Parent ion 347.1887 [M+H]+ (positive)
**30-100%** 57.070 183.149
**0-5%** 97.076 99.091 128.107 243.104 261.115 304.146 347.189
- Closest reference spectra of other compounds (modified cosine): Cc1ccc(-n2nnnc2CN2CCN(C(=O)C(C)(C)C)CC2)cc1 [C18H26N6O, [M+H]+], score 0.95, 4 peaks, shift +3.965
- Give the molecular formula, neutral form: C18H23FN4O2
- Are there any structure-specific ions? 57.070 = butyl cation
- Notes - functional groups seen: amide, tertiary amine, benzene ring, piperazine, aryl fluoride
- Assigned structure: CC(C)(C)C(=O)N1CCN(Cc2noc(-c3ccc(F)cc3)n2)CC1
- Which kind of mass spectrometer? Orbitrap ID-X
- Which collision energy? NCE 30%
